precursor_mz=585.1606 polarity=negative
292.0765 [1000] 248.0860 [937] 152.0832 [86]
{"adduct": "[2M-H]-", "neutral_mass": "293.0834", "formula": "C13H15N3O3S", "rdbe": "8", "smiles": "CCCc1cc(C(=O)NCc2ccc(C(=O)O)s2)[nH]n1", "instrument": "Bruker timsTOF Pro 2", "collision_energy": "20 eV", "ccs": "254.4"}
